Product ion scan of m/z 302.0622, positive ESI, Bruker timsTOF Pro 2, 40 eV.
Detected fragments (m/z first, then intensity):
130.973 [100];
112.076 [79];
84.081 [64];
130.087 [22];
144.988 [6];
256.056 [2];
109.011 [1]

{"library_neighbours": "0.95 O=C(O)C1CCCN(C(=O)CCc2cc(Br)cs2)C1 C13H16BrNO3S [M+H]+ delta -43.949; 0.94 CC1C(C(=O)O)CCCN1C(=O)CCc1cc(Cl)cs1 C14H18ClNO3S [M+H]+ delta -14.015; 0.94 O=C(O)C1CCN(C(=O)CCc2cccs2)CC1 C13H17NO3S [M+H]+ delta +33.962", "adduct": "[M+H]+", "neutral_mass": "301.0539", "candidate_formulas": "C13H14Cl2FN3 (+0.1 ppm), C9H9F2N7OS (-2.7 ppm), C13H16ClNO3S (+3.3 ppm), C9H16ClNO8 (-5.1 ppm); 51 CHNOPSFCl formulas within 10 ppm", "formula": "C13H16ClNO3S", "rdbe": "6", "smiles": "O=C(O)C1CCCN(C(=O)CCc2cc(Cl)cs2)C1"}
